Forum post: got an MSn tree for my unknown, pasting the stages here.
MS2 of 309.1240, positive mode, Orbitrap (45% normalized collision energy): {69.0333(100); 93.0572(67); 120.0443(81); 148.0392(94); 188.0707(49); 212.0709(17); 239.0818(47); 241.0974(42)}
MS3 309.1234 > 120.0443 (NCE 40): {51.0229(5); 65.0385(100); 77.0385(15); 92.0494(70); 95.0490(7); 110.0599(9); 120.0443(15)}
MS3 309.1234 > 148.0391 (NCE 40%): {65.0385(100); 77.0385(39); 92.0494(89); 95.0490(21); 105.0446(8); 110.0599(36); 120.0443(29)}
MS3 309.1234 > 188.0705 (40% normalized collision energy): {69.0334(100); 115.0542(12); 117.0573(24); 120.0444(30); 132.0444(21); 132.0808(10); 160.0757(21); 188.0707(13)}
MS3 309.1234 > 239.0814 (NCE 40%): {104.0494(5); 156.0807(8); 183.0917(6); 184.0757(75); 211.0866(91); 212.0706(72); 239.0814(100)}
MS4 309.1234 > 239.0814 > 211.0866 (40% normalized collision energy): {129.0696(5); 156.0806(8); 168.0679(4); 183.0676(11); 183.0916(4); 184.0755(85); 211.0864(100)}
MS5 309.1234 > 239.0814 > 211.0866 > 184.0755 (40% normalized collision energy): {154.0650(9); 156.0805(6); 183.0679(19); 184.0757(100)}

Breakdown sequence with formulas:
C18H17N2O3+ -(C11H11NO2)-> C7H6NO+
C18H17N2O3+ -(C10H11NO)-> C8H6NO2+
C18H17N2O3+ -(C7H7NO)-> C11H10NO2+
C18H17N2O3+ -(C4H6O)-> C14H11N2O2+ -(CO)-> C13H11N2O+ -(CHN)-> C12H10NO+
Q: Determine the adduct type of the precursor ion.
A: [M+H]+
Q: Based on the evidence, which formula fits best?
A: C18H16N2O3
Q: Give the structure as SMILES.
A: C1(C(=O)Nc2ccc3c(c2)C(=O)Nc2cc(C)ccc2O3)CC1
